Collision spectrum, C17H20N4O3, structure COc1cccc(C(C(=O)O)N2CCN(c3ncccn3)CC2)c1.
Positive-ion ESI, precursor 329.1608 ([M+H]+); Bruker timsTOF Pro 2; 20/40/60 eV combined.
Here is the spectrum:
tall: m/z 96.0560 [C4H6N3+], 109.0651 [C7H9O+], 122.0717 [C6H8N3+], 165.0551 [C9H9O3+], 165.1141 [C8H13N4+], 329.1615 [C17H21N4O3+]
medium: m/z 77.0393 [C6H5+], 94.0418 [C4H4N3+], 137.0602 [C8H9O2+], 148.0875 [C8H10N3+], 163.0984 [C8H11N4+], 283.1562 [C16H19N4O+]
